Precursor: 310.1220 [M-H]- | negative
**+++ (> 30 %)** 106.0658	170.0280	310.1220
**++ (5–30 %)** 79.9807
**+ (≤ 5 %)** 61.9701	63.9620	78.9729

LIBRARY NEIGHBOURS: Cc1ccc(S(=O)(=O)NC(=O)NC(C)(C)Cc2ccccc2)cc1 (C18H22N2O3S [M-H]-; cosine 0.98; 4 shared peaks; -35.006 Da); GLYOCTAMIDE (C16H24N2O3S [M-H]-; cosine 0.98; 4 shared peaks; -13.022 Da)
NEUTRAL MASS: 311.1304
FORMULA: C14H21N3O3S
NAME: tolazamide
SMILES: Cc1ccc(S(=O)(=O)NC(=O)NN2CCCCCC2)cc1
INSTRUMENT: Orbitrap ID-X
COLLISION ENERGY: stepped or merged NCE 20/30/60
